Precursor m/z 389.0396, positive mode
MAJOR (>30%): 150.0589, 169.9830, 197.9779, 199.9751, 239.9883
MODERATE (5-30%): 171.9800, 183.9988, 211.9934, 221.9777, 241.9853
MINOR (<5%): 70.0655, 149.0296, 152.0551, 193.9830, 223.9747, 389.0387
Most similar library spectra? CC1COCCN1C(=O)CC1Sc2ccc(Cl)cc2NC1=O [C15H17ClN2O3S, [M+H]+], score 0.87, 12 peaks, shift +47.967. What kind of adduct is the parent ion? [M+H]+. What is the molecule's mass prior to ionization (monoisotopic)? 388.0318. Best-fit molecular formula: C15H17ClN2O4S2. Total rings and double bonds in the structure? 8. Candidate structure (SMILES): CN(C(=O)CC1Sc2ccc(Cl)cc2NC1=O)C1CCS(=O)(=O)C1. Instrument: Bruker timsTOF Pro 2. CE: stepped 20/40/60 eV. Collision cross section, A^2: 189.8.
